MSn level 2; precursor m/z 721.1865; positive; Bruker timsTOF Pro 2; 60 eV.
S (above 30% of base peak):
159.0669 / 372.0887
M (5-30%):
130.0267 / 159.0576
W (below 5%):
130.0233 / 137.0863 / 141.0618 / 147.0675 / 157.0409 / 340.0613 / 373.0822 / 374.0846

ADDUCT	[2M+Na]+
FORMULA	C17H19NO5S
GROUPS	carboxylic acid, aniline nitrogen, sulfonamide, benzene ring
SMILES	c1(NS(=O)(=O)c2ccc(CCC(=O)O)cc2)ccccc1OCC
NAME	3-{4-[(2-ethoxyphenyl)sulfamoyl]phenyl}propanoic acid
